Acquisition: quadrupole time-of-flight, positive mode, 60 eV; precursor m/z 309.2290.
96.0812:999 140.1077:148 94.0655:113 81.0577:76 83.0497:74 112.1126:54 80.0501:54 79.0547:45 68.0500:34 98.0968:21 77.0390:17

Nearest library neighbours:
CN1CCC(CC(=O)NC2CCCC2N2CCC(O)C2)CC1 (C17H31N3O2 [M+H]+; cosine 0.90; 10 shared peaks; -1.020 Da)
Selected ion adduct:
[M+H]+
What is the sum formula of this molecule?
C16H28N4O2
Label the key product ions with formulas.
140.1077 C8H14NO+; 96.0812 C6H10N+; 94.0655 C6H8N+; 83.0497 C5H7O+; 81.0577 C5H7N+
SMILES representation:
CC(NC(=O)CC1CCN(C)CC1)c1nc(C(C)(C)C)no1
